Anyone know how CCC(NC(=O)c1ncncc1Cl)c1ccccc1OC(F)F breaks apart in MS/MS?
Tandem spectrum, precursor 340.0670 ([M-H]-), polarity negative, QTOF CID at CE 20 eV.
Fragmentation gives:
BEGIN PEAKS
112.990 | 39 <C4H2ClN2->,
133.065 | 3 <C9H9O->,
155.997 | 24 <C5H3ClN3O->,
158.061 | 3 <C10H8NO->,
176.071 | 13 <C10H10NO2->,
226.068 | 9 <C11H10F2NO2->,
272.060 | 4 <C14H11ClN3O->,
290.071 | 100 <C14H13ClN3O2->,
340.068 | 57 <C15H13ClF2N3O2->
END PEAKS
Collision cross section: 171.1
